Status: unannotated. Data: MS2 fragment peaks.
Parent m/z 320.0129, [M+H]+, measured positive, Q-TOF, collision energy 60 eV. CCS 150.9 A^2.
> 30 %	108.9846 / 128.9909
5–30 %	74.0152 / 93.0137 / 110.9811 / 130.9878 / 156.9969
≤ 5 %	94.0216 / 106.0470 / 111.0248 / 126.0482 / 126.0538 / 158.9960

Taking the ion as [M+H]+, the neutral mass is 320.0129 - 1.0073 = 319.0056 Da.
Tolerance 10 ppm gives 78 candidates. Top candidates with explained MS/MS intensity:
C10H10ClF4NO2S -0.2 ppm, 100%
C11H8F2NO6P -0.3 ppm, 100%
C12H8ClF2NO5 -0.9 ppm, 100%
C11H8F3N3OS2 -1.5 ppm, 100%
C8H6F5N3O3S +1.9 ppm, 100%
The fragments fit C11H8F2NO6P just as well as C10H10ClF4NO2S, but the true formula is C10H10ClF4NO2S (-0.2 ppm, RDBE 4).
Main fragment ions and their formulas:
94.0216 C6H3F+, loss of C4H8ClF3NO2S
93.0137 C6H2F+, loss of C4H9ClF3NO2S
74.0152 C6H2+, loss of C4H9ClF4NO2S
Likely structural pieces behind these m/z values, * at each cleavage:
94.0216 *c1ccc(F)cc1*
93.0137 *c1ccc(F)cc1*
Conclusion: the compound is CN(CCC(F)(F)F)S(=O)(=O)c1cc(F)ccc1Cl, formula C10H10ClF4NO2S.
